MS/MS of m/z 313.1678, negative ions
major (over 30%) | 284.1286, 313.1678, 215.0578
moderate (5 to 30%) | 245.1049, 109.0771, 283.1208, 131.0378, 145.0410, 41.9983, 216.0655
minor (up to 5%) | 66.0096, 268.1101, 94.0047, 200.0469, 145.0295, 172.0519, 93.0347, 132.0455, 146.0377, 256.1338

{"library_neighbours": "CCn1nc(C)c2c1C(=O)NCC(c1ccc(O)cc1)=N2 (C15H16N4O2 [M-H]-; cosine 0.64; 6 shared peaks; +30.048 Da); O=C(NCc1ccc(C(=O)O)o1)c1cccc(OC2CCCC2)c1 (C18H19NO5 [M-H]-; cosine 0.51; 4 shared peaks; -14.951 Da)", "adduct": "[M-H]-", "formula": "C17H22N4O2", "fragments": "284.1286 C15H16N4O2-; 283.1208 C15H15N4O2-; 268.1101 C15H14N3O2-; 245.1049 C12H13N4O2-; 216.0655 C10H8N4O2-; 215.0578 C10H7N4O2-; 66.0096 C2N3-; 41.9983 CNO-", "diagnostic_ions": "41.9983 = cyanate", "groups": "benzene ring", "smiles": "c1(Cc2ccc(OCC)cc2)n[nH]c(NC2CCCC2)nc1=O", "instrument": "Orbitrap ID-X", "collision_energy": "NCE 45%"}
